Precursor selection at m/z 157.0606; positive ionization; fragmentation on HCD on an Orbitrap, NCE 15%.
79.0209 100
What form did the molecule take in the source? [M+H]+. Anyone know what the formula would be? C6H8N2O3.
